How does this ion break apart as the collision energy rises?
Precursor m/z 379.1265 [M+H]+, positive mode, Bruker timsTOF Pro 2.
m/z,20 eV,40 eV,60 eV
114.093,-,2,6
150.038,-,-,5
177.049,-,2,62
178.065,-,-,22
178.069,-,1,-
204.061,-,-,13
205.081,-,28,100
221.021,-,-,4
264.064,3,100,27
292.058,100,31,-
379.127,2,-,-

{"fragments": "292.058 C13H14N3OS2+; 264.064 C12H14N3S2+", "formula": "C17H22N4O2S2", "smiles": "CC(Sc1nc(N)c2c3c(sc2n1)CCCC3)C(=O)N1CCOCC1"}
